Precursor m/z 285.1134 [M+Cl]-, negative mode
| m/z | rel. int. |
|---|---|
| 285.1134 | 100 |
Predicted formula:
C12H18N4O2
Instrument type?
Orbitrap ID-X
Collision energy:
NCE 15/20/60 merged
